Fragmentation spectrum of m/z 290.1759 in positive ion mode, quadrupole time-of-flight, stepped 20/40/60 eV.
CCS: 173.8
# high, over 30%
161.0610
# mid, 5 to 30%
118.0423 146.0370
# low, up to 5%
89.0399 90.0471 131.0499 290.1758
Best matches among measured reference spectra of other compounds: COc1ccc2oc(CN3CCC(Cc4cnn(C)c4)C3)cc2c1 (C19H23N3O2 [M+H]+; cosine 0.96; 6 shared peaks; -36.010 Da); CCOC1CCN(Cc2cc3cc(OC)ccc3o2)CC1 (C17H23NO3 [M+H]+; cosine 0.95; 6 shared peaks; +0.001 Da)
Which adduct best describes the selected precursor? [M+H]+
Anyone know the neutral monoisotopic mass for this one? 289.1678
Molecular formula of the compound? C17H23NO3
Functional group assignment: alcohol, methoxy, tertiary amine, benzene ring, piperidine, furan
Compound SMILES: COc1ccc2oc(CN3CCCC(CCO)C3)cc2c1
